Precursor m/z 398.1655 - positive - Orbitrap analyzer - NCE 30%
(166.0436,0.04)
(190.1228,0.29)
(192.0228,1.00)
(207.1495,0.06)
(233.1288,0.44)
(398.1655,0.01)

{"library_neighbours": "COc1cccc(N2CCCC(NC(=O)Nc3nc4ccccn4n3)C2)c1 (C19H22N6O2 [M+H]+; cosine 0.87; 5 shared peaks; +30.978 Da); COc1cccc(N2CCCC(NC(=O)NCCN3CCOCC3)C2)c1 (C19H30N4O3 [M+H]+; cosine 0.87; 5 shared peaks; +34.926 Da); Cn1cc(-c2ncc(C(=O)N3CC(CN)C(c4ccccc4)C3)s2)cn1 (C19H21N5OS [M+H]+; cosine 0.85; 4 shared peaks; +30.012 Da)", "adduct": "[M+H]+", "neutral_mass": "397.1572", "formula": "C20H23N5O2S", "fragments": "233.1288 C13H17N2O2+; 207.1495 C12H19N2O+; 192.0228 C8H6N3OS+; 190.1228 C12H16NO+; 166.0436 C7H8N3S+", "rdbe": "12", "smiles": "CNc1c(C(=O)NCCc2ccccc2N2CCOCC2)sc2nccnc12"}
